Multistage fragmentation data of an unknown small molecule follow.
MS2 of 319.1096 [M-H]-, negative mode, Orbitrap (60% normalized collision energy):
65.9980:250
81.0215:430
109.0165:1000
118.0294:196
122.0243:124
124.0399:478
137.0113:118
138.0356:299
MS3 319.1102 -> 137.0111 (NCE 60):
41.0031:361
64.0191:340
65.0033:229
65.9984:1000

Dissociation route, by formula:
C16H16FN2O4- -(C10H13FNO)-> C6H3NO3-
Formula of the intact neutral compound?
C16H17FN2O4
Molecular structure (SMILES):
COc1ccc(C(C)NC(=O)c2c[nH]c(=O)cc2OC)cc1F
